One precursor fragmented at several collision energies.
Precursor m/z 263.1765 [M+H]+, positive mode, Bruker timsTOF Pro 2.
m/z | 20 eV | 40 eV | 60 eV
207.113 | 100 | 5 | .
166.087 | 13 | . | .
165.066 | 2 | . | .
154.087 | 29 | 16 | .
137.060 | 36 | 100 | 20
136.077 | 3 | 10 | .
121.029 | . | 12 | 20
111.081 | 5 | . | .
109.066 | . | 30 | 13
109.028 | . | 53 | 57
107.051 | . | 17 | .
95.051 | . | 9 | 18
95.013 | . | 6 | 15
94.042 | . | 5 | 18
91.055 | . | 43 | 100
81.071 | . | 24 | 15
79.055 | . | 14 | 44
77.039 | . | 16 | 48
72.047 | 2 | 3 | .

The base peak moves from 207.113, C11H15N2O2+, at the lowest energy to 91.055, C7H7+, at the highest.
1. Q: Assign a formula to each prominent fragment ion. 207.113 C11H15N2O2+; 166.087 C9H12NO2+; 154.087 C8H12NO2+; 137.060 C8H9O2+; 136.077 C8H10NO+; 121.029 C7H5O2+; 109.066 C7H9O+; 107.051 C7H7O+
2. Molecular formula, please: C15H22N2O2
3. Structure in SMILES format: CC(C)c1ccoc1C(=O)N(CCC#N)C(C)(C)C
